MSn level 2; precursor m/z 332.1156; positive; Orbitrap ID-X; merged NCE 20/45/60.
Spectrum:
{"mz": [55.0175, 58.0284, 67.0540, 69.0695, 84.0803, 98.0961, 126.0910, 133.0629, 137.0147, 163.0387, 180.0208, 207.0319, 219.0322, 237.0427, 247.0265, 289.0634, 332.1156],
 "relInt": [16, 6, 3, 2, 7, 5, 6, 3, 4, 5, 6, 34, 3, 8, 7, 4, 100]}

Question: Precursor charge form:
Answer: [M+H]+
Question: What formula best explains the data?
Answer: C17H18ClN3O2
Question: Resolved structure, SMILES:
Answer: c1cc(Cl)ccc1-c1cc(=O)n(CC(=O)NC2CCCC2)cn1
